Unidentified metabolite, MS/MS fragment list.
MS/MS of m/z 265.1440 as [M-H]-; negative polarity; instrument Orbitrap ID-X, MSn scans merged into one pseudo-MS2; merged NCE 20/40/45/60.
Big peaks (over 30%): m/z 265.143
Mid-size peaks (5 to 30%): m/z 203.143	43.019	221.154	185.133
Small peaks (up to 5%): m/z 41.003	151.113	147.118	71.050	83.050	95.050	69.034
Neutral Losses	CO2 (carbon dioxide) to 221.154
Formula	C15H22O4
Smiles	C=C(C(=O)O)C1CC2(C)C(O)CCC23OC1CC3C
